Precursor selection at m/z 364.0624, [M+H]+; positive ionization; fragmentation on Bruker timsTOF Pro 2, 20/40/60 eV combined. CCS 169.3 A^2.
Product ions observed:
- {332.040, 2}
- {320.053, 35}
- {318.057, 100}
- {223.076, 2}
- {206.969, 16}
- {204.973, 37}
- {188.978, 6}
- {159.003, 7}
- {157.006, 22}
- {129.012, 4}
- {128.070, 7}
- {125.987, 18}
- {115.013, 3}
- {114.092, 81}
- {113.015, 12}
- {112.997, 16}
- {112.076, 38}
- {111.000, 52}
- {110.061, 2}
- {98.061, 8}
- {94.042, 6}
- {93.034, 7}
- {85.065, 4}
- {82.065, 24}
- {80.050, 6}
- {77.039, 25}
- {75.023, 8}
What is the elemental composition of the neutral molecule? C14H18ClNO6S. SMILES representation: OC(=O)C1(COC)CCCN1S(=O)(=O)c1ccc(Cl)cc1OC.
